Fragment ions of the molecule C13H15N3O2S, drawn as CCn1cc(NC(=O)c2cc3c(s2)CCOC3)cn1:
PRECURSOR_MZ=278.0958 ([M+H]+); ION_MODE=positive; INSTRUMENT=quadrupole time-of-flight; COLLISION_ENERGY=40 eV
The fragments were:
mz,intensity
137.006,100
167.017,58
109.011,19
111.027,5
110.072,5
248.086,4
138.067,3
110.036,3
Ion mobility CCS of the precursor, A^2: 172.1
